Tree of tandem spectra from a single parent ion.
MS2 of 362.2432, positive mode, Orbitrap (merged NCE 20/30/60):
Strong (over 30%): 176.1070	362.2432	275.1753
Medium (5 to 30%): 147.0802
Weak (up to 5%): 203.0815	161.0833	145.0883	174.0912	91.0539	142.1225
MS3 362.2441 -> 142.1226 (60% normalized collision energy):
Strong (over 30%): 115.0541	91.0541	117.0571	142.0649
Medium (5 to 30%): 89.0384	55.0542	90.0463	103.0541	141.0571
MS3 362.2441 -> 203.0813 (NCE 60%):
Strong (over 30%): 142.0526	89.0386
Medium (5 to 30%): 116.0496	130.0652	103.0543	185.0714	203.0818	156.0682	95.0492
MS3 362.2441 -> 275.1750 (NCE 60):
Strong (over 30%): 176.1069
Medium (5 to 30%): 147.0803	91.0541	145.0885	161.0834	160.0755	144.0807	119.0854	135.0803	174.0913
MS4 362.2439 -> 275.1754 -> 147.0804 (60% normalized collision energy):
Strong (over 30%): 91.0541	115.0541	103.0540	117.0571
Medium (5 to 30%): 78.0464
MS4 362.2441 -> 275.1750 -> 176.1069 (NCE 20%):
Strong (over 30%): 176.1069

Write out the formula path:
C20H32N3O3+ -(C12H16N2O2)-> C8H16NO+
C20H32N3O3+ -(C9H21NO)-> C11H11N2O2+
C20H32N3O3+ -(C4H9NO)-> C16H23N2O2+ -(C6H12N2O)-> C10H11O+
C20H32N3O3+ -(C4H9NO)-> C16H23N2O2+ -(C5H9NO)-> C11H14NO+
Q: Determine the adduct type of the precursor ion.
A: [M+H]+
Q: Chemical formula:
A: C20H31N3O3
Q: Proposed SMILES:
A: C1CN(CC(=O)NCC(C)(C)N2CCOCC2)Cc2cccc(OC)c21
